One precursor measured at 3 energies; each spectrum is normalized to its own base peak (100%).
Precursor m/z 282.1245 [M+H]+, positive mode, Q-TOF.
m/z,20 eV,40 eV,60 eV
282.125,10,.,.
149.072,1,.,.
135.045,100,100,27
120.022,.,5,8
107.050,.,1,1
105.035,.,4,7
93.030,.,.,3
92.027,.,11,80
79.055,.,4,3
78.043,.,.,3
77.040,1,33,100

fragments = 77.040 C6H5+
formula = C16H15N3O2
smiles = CCc1cccnc1-c1noc(-c2ccccc2OC)n1
name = 3-ethyl-2-[5-(2-methoxyphenyl)-1,2,4-oxadiazol-3-yl]pyridine
